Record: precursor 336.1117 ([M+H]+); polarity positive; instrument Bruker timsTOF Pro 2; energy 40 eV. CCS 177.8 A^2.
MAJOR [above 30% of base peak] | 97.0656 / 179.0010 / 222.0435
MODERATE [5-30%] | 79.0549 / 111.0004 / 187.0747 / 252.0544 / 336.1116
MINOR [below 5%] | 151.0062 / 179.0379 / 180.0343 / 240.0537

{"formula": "C16H18ClN3O3", "smiles": "Clc1cccc(-c2nnc(N3CCOC4(CCCOC4)C3)o2)c1"}
